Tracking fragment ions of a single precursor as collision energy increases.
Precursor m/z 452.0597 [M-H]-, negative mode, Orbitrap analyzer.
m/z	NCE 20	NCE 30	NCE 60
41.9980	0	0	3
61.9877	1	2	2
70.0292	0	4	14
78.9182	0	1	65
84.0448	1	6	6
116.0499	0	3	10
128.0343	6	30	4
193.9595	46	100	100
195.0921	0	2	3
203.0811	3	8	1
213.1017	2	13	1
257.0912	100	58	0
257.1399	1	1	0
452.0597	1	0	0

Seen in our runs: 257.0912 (C14H13N2O3-) tops the low-energy scan, 193.9595 (C8H5BrN-) tops the high-energy scan.
Q: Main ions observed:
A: 257.0912 C14H13N2O3-, 213.1017 C13H13N2O-, 193.9595 C8H5BrN-, 128.0343 C5H6NO3-, 116.0499 C8H6N-, 78.9182 Br-, 70.0292 C3H4NO-
Q: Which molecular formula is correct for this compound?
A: C22H20BrN3O3
Q: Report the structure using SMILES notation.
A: [nH]1cc(CC(NC(=O)CCn2ccc3ccc(Br)cc32)C(=O)O)c2ccccc12
